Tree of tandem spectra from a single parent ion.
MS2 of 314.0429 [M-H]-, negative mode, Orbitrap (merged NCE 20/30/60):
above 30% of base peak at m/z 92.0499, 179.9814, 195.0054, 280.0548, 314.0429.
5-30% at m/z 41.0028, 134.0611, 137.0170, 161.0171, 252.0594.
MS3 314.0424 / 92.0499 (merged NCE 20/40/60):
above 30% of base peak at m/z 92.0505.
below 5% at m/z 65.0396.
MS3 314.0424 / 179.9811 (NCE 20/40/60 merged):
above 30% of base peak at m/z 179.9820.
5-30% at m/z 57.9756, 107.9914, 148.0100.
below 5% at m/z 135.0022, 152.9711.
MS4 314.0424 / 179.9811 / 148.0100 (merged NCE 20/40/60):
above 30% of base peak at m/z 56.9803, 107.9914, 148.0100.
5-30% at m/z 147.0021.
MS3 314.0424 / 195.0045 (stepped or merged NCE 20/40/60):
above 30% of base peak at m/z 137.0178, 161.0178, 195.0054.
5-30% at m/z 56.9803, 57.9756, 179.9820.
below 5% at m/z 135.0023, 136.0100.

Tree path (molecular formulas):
C15H12N3OS2-, minus C9H6N2OS2 gives C6H6N-
C15H12N3OS2-, minus C8H8NO gives C7H4N2S2-, minus S gives C7H4N2S-
C15H12N3OS2-, minus C7H5NO gives C8H7N2S2-
Chemical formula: C15H13N3OS2. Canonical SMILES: O=C(CSCc1ccc2nsnc2c1)Nc1ccccc1.
